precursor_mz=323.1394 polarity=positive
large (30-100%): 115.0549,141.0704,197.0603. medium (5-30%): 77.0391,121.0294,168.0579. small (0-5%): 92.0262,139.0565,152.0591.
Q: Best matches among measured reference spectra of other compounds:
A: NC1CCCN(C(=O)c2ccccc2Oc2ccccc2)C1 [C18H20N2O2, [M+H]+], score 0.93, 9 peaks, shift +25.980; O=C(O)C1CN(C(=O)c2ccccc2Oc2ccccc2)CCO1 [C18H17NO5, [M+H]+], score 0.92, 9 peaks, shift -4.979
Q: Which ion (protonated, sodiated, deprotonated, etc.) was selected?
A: [M+H]+
Q: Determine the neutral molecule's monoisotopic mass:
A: 322.1317
Q: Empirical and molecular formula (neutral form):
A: C19H18N2O3
Q: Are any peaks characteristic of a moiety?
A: 77.0391 = phenyl
Q: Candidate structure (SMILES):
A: N#CCC1(O)CCN(C(=O)c2ccccc2Oc2ccccc2)C1
Q: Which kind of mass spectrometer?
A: Bruker timsTOF Pro 2
Q: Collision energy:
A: 60 eV
Q: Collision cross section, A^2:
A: 177.3
